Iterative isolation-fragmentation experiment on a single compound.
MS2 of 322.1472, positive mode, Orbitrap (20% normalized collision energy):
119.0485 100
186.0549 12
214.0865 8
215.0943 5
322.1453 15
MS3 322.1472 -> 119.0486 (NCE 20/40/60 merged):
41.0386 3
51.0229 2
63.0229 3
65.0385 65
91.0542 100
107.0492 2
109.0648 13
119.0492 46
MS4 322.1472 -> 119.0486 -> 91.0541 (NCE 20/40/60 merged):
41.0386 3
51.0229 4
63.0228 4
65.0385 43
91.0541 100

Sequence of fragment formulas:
C17H24NO3S+ -(C9H17NO2S)-> C8H7O+ -(CO)-> C7H7+
1. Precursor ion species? [M+H]+
2. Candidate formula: C17H23NO3S
3. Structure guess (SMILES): Cc1ccccc1C(=O)N1CC(S(=O)(=O)C2CCCCC2)C1
